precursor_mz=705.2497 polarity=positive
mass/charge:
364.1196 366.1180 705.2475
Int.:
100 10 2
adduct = [2M+Na]+
formula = C16H23NO5S
fragments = 364.1196 C16H23NNaO5S+
instrument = Bruker timsTOF Pro 2
collision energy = 20 eV
ccs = 258.9
